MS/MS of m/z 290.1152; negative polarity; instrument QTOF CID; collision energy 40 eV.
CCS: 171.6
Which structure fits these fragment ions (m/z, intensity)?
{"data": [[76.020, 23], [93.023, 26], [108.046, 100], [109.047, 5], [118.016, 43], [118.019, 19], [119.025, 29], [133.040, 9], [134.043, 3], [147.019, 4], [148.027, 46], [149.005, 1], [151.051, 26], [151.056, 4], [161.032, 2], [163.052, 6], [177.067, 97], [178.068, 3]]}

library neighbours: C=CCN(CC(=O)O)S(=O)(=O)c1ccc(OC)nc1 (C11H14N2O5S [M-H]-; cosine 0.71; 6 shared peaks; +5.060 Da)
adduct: [M-H]-
formula: C14H17N3O4
smiles: COc1ccc(C(=O)NC2CC(=O)N(C(C)C)C2=O)cn1
